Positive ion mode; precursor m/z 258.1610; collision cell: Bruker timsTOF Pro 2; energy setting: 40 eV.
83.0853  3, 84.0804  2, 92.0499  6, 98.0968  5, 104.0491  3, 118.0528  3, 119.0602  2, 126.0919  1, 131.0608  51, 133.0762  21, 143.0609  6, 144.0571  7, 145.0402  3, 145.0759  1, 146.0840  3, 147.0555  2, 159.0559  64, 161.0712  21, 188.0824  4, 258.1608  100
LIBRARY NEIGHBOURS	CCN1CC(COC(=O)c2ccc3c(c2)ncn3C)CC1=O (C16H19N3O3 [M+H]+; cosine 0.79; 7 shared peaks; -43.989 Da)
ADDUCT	[M+H]+
NEUTRAL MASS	257.1528
CANDIDATE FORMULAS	C13H24NO2P (-2.9 ppm), C15H19N3O (+3.5 ppm), C14H24ClNO (-3.6 ppm), C12H23N3OS (-9.6 ppm); 9 CHNOPSFCl formulas within 10 ppm
FORMULA	C15H19N3O
FRAGMENTS	161.0712 C9H9N2O+; 159.0559 C9H7N2O+; 144.0571 C8H6N3+; 133.0762 C8H9N2+; 131.0608 C8H7N2+
SMILES	CC1CCCN(C(=O)c2cccc3ncn(C)c23)C1
NAME	1-methyl-7-(3-methylpiperidine-1-carbonyl)-1H-1,3-benzodiazole
